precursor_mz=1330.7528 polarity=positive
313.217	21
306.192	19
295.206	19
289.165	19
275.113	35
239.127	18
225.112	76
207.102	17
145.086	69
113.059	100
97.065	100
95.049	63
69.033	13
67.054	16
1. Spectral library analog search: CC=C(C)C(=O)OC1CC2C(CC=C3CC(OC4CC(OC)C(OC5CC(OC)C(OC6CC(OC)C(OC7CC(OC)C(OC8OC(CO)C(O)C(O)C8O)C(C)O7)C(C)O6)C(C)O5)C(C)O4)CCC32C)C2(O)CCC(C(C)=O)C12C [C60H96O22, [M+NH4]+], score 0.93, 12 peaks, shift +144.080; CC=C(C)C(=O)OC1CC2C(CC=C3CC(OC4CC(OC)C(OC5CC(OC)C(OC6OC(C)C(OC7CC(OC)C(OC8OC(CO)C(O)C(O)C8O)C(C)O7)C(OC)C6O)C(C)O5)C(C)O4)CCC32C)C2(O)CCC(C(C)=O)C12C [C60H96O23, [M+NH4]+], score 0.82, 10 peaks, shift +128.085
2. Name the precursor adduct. [M+NH4]+
3. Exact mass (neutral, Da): 1312.7180
4. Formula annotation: C67H108O25
5. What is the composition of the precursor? C67H112NO25+
6. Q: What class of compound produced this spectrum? Steroids and steroid derivatives / Steroidal glycosides
7. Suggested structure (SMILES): CC=C(C)C(=O)OC1CC2C(CC=C3CC(OC4CC(OC)C(OC5CC(OC)C(OC6CC(OC)C(OC7CC(OC)C(OC8CC(OC)C(OC9OC(CO)C(O)C(O)C9O)C(C)O8)C(C)O7)C(C)O6)C(C)O5)C(C)O4)CCC32C)C2(O)CCC(C(C)=O)C12C
8. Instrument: Orbitrap ID-X
9. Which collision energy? NCE 15/20/60 merged
